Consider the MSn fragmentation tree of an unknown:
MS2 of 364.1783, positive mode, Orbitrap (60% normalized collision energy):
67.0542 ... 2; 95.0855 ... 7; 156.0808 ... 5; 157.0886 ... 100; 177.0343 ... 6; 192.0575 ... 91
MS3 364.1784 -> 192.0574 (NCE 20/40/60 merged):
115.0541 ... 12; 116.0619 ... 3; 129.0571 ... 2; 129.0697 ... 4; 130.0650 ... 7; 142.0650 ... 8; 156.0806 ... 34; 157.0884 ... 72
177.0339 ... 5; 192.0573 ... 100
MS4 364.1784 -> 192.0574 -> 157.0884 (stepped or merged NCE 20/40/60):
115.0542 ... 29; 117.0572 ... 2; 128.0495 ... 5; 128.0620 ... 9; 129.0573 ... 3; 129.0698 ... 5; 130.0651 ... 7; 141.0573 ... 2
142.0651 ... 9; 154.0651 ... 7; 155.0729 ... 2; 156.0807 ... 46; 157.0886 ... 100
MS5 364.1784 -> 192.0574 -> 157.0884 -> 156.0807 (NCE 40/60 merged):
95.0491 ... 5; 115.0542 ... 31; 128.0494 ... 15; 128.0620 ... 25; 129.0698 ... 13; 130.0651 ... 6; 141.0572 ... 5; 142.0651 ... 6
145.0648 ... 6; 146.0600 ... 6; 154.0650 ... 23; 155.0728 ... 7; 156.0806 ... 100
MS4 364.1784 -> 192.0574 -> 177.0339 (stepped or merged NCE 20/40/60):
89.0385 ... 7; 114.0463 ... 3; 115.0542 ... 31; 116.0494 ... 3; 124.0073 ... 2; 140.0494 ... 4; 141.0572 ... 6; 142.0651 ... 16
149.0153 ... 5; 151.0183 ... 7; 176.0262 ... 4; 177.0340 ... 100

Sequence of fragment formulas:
C19H27ClN3O2+ -(C8H16N2O2)-> C11H11ClN+ -(Cl)-> C11H11N+ -(H)-> C11H10N+
C19H27ClN3O2+ -(C8H16N2O2)-> C11H11ClN+ -(CH3)-> C10H8ClN+
{"adduct": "[M+H]+", "formula": "C19H26ClN3O2", "smiles": "Cn1cc(CCNC(=O)NC2CCC(CO)CC2)c2ccc(Cl)cc21"}
